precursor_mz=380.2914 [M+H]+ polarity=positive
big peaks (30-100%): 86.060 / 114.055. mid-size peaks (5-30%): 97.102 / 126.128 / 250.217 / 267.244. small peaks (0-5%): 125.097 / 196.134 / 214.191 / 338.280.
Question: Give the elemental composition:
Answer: C21H37N3O3
Question: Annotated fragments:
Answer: 267.244 C16H31N2O+; 250.217 C16H28NO+; 214.191 C11H24N3O+; 126.128 C8H16N+; 114.055 C5H8NO2+; 97.102 C7H13+; 86.060 C4H8NO+
Question: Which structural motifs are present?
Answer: amide
Question: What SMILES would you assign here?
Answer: CC(=O)N(C)CC(=O)NCC1CCC(CNC(=O)C2CCC(C)CC2)CC1
Question: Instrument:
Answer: Bruker timsTOF Pro 2
Question: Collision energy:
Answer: 40 eV
Question: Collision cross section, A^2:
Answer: 195.5
